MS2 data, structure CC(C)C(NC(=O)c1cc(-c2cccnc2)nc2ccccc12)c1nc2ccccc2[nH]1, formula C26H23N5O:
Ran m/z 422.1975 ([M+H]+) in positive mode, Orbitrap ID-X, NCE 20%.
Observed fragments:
major [over 30%]	173.1073 [C11H13N2+], 422.1971 [C26H24N5O+]
moderate [5 to 30%]	233.0709 [C15H9N2O+], 250.0973 [C15H12N3O+]
